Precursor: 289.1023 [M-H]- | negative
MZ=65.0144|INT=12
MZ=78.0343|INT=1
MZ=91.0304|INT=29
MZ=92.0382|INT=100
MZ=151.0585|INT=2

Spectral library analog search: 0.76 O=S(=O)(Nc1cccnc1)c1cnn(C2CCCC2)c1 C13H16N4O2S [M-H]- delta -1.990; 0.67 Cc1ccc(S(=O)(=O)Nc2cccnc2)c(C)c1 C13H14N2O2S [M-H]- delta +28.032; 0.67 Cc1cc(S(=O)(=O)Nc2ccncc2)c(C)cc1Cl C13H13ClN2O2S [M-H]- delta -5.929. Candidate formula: C15H18N2O2S. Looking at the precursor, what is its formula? C15H17N2O2S-. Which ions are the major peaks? 92.0382 C5H4N2-; 91.0304 C5H3N2-. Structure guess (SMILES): Cc1cc(C)c(C)c(S(=O)(=O)Nc2ccncc2)c1C. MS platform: Bruker timsTOF Pro 2. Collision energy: 60 eV. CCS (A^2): 166.4.
